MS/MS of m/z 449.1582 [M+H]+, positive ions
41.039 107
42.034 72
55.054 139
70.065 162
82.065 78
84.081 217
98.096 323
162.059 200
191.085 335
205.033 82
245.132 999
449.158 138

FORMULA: C17H23F3N6O3S
DIAGNOSTIC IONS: 70.065 = pyrrolinium (proline/pyrrolidine immonium)
SMILES: O=S(=O)(N1CCCCCC1)N1CCC(COc2ccc3nnc(C(F)(F)F)n3n2)C1
INSTRUMENT: Orbitrap ID-X, MSn scans merged into one pseudo-MS2
COLLISION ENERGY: stepped or merged NCE 20/30/40/60
